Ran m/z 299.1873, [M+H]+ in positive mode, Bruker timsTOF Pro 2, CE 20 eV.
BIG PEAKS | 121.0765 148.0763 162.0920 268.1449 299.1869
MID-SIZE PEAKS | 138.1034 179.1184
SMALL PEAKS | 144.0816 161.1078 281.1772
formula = C17H22N4O
fragments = 162.0920 C10H12NO+, 148.0763 C9H10NO+, 121.0765 C7H9N2+
name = 2-[2-(methylamino)ethyl]-N-(4,5,6,7-tetrahydro-1H-indazol-7-yl)benzamide
smiles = CNCCc1ccccc1C(=O)NC1CCCc2cn[nH]c21
